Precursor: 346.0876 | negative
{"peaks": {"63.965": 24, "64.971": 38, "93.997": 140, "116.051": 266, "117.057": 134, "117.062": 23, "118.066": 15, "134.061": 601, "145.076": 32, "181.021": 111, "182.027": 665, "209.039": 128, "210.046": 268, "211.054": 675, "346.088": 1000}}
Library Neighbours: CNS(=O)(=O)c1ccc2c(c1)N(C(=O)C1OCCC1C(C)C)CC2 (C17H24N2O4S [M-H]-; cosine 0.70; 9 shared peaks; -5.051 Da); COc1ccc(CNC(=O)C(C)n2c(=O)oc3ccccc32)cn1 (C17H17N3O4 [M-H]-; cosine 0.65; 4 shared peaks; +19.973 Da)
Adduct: [M-H]-
Formula: C16H17N3O4S
Precursor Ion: C16H16N3O4S-
Fragments: 211.054 C9H11N2O2S-, 182.027 C8H8NO2S-, 134.061 C8H8NO-
Smiles: CNS(=O)(=O)c1ccc2c(c1)N(Cc1ccccc1[N+](=O)[O-])CC2
Instrument: Bruker timsTOF Pro 2
Collision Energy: 20/40/60 eV combined
Ccs: 182.4
